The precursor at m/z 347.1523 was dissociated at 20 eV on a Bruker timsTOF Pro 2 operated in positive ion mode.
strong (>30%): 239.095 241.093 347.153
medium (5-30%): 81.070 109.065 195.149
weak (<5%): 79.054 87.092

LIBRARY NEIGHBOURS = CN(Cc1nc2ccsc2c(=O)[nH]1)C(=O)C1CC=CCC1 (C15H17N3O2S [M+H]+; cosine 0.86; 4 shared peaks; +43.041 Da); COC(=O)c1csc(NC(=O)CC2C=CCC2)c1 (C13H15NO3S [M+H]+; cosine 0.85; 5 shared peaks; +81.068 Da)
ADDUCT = [M+H]+
FORMULA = C19H23ClN2O2
FRAGMENTS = 239.095 C12H16ClN2O+; 195.149 C11H19N2O+; 81.070 C6H9+
SMILES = O=C(Cc1ccc(Cl)cc1)N1CCN(C(=O)C2CC=CCC2)CC1
